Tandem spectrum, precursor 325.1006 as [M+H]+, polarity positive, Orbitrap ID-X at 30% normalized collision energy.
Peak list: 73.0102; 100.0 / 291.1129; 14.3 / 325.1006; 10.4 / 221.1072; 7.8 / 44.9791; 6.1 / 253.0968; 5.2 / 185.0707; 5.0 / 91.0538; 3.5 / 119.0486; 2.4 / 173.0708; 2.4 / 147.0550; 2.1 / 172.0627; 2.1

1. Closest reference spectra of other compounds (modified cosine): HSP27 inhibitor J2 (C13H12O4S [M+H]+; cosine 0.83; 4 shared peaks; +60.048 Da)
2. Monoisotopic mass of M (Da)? 324.0932
3. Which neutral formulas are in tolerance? C18H16N2O2S (+0.2 ppm), C8H14F2N8O2S (+1.5 ppm), C10H20N4O4S2 (+2.2 ppm), C15H14F2N2O4 (+3.6 ppm), C16H21O3PS (-4.9 ppm); 38 CHNOPSFCl formulas within 5 ppm
4. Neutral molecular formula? C18H16N2O2S
5. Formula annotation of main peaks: 291.1129 C18H15N2O2+, 221.1072 C15H13N2+, 73.0102 C3H5S+
6. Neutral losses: H2S (hydrogen sulfide) to 291.1129
7. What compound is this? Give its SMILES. O=C(Cn1c(=O)n(CC2CS2)c2ccccc21)c1ccccc1
